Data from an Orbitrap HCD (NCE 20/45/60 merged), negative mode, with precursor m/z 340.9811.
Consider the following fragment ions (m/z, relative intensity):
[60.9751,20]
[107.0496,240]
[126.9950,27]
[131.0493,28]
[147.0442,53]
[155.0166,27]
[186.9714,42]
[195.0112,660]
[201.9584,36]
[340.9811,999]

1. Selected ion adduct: [M-H]-
2. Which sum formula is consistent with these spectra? C15H12Cl2O3S
3. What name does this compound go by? 1-(3,4-dichlorophenyl)-2-[(4-methylphenyl)sulfonyl]ethanone
4. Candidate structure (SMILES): Cc1ccc(S(=O)(=O)CC(=O)c2ccc(Cl)c(Cl)c2)cc1
